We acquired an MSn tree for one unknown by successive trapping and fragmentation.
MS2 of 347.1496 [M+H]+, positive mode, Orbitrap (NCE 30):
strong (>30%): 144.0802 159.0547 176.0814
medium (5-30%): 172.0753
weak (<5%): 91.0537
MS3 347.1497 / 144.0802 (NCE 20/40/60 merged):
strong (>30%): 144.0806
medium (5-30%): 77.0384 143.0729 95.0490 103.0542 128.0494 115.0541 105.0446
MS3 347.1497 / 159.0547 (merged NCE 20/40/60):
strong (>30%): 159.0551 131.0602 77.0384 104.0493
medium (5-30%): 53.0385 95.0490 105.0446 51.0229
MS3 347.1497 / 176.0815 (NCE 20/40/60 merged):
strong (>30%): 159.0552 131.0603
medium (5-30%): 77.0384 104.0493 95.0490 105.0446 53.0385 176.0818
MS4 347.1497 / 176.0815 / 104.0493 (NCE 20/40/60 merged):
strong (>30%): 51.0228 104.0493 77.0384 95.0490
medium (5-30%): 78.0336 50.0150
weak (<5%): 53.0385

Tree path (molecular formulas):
C20H19N4O2+, minus C10H9N3O2 gives C10H10N+
C20H19N4O2+, minus C11H12N2O gives C9H7N2O+
C20H19N4O2+, minus C11H9NO gives C9H10N3O+
1. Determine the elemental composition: C20H18N4O2
2. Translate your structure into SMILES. Cn1cc(CC(=O)NCc2nccnc2-c2ccco2)c2ccccc21
